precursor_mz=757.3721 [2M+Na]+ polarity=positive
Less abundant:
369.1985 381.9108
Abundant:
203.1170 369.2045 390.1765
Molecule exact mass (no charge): 367.1896
Provide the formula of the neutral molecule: C21H25N3O3
Propose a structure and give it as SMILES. CCOc1ccccc1NC(=O)C(c1ccccc1)N1CC(C)(C(N)=O)C1
Instrument: Bruker timsTOF Pro 2
Collision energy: 40 eV
CCS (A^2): 260.0
